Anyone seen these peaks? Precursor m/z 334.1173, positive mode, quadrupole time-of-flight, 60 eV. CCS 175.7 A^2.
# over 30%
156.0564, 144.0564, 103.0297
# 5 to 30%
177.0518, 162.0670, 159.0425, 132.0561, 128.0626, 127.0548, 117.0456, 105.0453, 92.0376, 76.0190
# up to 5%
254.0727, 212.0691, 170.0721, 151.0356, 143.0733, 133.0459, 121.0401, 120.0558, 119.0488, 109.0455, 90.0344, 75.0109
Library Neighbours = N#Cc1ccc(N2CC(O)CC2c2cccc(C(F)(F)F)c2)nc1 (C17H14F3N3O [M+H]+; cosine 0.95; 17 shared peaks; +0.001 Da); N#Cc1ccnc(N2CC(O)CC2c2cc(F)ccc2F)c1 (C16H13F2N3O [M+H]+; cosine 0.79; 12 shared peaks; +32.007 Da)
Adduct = [M+H]+
Formula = C17H14F3N3O
Fragments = 162.0670 C8H8N3O+, 132.0561 C7H6N3+, 127.0548 C10H7+
Smiles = N#Cc1ccnc(N2CC(O)CC2c2cccc(C(F)(F)F)c2)c1
Name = 2-{4-hydroxy-2-[3-(trifluoromethyl)phenyl]pyrrolidin-1-yl}pyridine-4-carbonitrile
